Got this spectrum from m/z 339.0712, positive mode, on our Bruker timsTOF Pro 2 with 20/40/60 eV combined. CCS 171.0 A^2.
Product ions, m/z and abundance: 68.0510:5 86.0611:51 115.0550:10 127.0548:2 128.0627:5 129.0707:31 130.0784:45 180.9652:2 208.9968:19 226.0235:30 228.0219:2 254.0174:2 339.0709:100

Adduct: [M+H]+
From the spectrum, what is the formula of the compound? C15H19BrN2O2
SMILES: O=C(NCC1(c2ccccc2Br)CC1)C1CC(O)CN1
